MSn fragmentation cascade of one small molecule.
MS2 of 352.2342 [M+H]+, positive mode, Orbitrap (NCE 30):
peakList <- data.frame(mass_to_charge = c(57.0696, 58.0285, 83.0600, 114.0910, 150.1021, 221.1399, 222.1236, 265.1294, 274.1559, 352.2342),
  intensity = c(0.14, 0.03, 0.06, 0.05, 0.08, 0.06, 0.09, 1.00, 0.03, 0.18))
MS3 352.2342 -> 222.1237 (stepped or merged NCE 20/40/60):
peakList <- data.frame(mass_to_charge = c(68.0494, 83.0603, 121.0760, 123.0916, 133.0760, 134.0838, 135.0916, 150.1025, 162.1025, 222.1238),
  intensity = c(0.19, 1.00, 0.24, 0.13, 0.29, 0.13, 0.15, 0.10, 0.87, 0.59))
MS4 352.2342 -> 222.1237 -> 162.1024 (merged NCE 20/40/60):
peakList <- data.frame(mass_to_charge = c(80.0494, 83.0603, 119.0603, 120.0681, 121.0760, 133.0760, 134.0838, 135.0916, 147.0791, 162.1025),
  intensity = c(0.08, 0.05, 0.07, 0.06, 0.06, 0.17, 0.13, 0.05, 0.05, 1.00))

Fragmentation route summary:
C17H30N5O3+ -(C6H14N2O)-> C11H16N3O2+ -(C2H4O2)-> C9H12N3+
1. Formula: C17H29N5O3
2. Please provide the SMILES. COCC(=O)NC1CN(C(=O)N(C)CC(C)C)CC1c1nccn1C
